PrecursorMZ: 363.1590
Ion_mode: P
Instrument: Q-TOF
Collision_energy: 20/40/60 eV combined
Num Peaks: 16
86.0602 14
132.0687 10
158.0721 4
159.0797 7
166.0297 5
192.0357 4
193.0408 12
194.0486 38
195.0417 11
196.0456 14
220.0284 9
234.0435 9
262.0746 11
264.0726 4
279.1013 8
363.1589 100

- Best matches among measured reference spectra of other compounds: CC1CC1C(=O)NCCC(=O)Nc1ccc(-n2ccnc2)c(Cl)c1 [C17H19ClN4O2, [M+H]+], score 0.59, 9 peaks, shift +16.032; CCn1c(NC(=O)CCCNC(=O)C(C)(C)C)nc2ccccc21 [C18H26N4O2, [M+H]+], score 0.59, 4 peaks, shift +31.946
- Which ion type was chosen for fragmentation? [M+H]+
- Neutral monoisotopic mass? 362.1510
- What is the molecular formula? C18H23ClN4O2
- Formula, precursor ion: C18H24ClN4O2+
- Identify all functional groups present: amide, benzene ring, imidazole, aryl chloride
- Structure, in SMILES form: CC(C)(C)C(=O)NCCCC(=O)Nc1ccc(-n2ccnc2)c(Cl)c1
- Any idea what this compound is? N-[3-chloro-4-(1H-imidazol-1-yl)phenyl]-4-(2,2-dimethylpropanamido)butanamide
